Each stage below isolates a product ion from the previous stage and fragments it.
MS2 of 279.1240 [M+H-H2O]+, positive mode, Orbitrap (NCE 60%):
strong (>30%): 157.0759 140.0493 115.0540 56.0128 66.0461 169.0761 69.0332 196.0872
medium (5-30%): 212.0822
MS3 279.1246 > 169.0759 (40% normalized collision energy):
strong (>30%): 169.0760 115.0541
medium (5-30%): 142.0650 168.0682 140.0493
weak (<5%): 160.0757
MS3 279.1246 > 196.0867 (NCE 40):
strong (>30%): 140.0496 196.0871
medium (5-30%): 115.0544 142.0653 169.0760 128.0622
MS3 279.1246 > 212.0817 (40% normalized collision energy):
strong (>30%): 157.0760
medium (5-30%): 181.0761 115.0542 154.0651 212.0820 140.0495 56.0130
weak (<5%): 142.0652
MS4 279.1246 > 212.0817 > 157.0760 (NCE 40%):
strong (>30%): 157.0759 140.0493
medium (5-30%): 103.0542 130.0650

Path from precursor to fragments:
C16H15N4O+ -(C5H6N2O)-> C11H9N2+
formula: C16H16N4O2
smiles: OC(c1ccccc1)c1cnn(Cc2noc(C3CC3)n2)c1
